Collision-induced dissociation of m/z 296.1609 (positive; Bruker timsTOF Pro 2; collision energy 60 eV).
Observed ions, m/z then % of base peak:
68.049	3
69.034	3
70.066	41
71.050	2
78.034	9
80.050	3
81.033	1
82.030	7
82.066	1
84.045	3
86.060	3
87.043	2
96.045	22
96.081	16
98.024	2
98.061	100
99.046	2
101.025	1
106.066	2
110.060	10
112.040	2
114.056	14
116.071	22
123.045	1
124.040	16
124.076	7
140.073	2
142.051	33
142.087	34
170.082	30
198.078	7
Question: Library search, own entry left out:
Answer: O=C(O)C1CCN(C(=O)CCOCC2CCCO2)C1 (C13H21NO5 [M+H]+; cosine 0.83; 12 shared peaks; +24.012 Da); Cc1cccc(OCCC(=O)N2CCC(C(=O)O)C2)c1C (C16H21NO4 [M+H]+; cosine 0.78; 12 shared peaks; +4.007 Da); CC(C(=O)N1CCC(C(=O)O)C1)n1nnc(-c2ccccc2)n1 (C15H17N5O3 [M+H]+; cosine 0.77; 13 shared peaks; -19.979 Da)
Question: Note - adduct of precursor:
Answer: [M+H]+
Question: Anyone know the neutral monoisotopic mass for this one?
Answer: 295.1532
Question: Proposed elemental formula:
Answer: C14H21N3O4
Question: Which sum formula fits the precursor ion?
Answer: C14H22N3O4+
Question: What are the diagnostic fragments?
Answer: 70.066 = pyrrolinium (proline/pyrrolidine immonium)
Question: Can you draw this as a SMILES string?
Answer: CC(C)(C)c1noc(CCC(=O)N2CCC(C(=O)O)C2)n1
